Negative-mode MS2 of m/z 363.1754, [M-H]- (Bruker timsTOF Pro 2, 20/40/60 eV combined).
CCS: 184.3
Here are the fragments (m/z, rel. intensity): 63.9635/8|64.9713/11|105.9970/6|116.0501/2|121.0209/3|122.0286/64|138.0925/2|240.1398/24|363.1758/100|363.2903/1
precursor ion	C19H27N2O3S-
formula	C19H28N2O3S
rdbe	7
groups	amide, sulfonamide, benzene ring
smiles	CC(C)NS(=O)(=O)Cc1ccccc1CNC(=O)C1CC2CCC1C2
